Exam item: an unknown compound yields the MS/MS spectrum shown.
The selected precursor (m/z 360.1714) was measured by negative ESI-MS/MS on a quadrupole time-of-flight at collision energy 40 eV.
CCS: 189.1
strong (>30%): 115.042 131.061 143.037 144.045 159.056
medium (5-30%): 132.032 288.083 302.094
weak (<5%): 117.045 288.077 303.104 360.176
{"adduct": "[M-H]-", "neutral_mass": "361.1790", "precursor_ion": "C22H22N3O2-", "formula": "C22H23N3O2", "smiles": "CC(C)(C)N1CCN(C(=O)c2cc3ccccc3c(=O)[nH]2)c2ccccc21"}
